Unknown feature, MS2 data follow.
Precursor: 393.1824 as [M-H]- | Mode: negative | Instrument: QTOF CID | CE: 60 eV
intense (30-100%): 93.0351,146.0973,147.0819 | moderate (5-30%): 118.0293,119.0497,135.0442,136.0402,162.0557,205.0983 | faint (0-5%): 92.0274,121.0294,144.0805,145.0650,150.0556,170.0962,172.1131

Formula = C23H26N2O4
Smiles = O=C(COc1ccc2c(c1)CCCC2)N1CCN(C(=O)c2ccccc2O)CC1
